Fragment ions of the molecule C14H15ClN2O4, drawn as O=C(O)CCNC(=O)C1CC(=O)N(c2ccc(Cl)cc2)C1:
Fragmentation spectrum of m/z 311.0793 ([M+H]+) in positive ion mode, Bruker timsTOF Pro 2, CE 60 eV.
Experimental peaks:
74.016 = 3 = C6H2+
75.024 = 4 = C6H3+
77.039 = 13 = C6H5+
104.050 = 19 = C7H6N+
105.058 = 26 = C7H7N+
111.000 = 34 = C6H4Cl+
112.008 = 20 = C6H5Cl+
113.015 = 7 = C6H6Cl+
117.058 = 2 = C8H7N+
130.066 = 10 = C9H8N+
138.011 = 10 = C7H5ClN+
140.027 = 100 = C7H7ClN+
194.037 = 3 = C10H9ClNO+
